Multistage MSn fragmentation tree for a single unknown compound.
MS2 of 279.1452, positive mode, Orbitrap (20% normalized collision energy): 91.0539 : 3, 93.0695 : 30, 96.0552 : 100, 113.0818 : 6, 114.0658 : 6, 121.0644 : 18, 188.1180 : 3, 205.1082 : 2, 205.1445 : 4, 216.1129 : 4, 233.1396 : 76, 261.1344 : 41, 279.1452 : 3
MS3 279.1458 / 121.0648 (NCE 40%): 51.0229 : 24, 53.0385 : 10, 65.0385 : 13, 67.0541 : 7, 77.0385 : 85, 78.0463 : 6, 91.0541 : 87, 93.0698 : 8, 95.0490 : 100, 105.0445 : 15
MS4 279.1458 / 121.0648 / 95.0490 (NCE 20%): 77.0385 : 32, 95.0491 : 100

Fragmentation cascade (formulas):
C13H19N4O3+, minus C5H10N4O2 gives C8H9O+, minus C2H2 gives C6H7O+
1. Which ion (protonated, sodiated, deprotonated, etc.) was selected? [M+H]+
2. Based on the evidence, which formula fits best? C13H18N4O3
3. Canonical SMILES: Cn1ncc(CNC(=O)C2(C(=O)O)CC3(CCC3)C2)n1
